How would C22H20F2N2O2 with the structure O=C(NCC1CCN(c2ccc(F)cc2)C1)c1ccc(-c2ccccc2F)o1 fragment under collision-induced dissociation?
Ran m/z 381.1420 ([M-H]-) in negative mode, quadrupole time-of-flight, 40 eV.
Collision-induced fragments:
95.0294(7) <C6H4F->; 119.0285(13) <C8H4F->; 141.0346(18) <C10H5O->; 161.0405(100) <C10H6FO->; 219.0960(3)
